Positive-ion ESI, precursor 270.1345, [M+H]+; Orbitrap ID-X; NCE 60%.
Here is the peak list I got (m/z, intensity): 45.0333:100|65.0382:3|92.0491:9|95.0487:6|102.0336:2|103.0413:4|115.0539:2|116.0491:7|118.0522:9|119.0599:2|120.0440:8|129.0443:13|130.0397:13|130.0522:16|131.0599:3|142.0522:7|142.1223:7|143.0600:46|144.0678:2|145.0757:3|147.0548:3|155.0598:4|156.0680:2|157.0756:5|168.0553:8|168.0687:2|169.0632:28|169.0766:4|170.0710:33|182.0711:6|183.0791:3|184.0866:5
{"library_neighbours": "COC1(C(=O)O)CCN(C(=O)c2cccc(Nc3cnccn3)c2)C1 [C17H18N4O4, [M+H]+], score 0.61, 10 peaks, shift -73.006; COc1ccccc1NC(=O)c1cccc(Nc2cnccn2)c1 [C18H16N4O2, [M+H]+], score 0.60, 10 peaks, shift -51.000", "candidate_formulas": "C10H20FNO6 (-0.9 ppm), C14H15N5O (-1.6 ppm), C11H21F2NO2S (+4.2 ppm); 8 CHNOPSFCl formulas within 5 ppm", "formula": "C14H15N5O", "fragments": "130.0522 C8H6N2+; 129.0443 C8H5N2+; 45.0333 C2H5O+", "smiles": "C(C)OCCn1cc(-c2cnc3ccccc3n2)nn1"}
